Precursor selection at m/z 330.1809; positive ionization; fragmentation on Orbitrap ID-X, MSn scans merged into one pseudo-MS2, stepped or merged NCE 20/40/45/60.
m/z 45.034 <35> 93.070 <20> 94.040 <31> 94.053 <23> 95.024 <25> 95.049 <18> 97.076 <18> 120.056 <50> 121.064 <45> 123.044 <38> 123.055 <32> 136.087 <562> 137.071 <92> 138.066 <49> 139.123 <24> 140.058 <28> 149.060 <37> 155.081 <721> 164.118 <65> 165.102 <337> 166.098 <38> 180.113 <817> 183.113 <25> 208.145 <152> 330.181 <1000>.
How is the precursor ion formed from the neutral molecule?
[M+H]+
Candidate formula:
C18H23N3O3
Top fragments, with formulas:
208.145 C11H18N3O+, 180.113 C9H14N3O+, 165.102 C9H13N2O+, 137.071 C7H9N2O+, 136.087 C7H10N3+
Inferred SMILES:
CCn1nc(C(C)C)cc1C(=O)N1CCOc2cc(O)ccc2C1
